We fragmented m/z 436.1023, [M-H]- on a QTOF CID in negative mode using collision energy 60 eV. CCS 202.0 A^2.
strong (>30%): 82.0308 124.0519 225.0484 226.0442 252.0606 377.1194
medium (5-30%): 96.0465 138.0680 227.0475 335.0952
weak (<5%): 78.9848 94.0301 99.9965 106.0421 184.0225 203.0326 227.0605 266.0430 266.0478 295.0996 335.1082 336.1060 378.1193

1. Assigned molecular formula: C20H19N7OS2
2. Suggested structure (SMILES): C(C(=O)Nc1nncs1)N1CCN(c2ncnc3sc(-c4ccccc4)cc23)CC1
